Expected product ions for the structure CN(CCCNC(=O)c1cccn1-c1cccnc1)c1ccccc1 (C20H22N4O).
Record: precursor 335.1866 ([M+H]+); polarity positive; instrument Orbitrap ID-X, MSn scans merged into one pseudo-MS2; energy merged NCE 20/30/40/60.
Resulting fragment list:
51.0229=46 C4H3+; 63.0228=91 C5H3+; 78.0337=77 C5H4N+; 79.0416=20 C5H5N+; 89.0385=200 C7H5+; 116.0494=260 C8H6N+; 134.0599=80 C8H8NO+; 142.0525=56 C9H6N2+; 143.0603=93 C9H7N2+; 171.0553=999 C10H7N2O+; 228.1132=741 C13H14N3O+; 335.1863=91 C20H23N4O+
